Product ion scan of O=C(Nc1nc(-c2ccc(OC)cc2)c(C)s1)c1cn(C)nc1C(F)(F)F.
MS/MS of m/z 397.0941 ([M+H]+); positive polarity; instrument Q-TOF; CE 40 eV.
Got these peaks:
strong, 30-100% at m/z 177.028.
medium, 5-30% at m/z 134.036, 146.073, 154.042, 189.025, 299.094, 357.081.
weak, 0-5% at m/z 204.048, 221.074.
CCS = 190.4
